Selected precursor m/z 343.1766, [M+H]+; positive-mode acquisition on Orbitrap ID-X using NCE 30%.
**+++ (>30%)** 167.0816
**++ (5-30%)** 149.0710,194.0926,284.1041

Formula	C18H22N4O3
Groups	amide, benzene ring, pyrazole
Smiles	CC(C)Oc1ccc(NC(=O)c2cc(C3CC3)n(C)n2)cc1C(N)=O
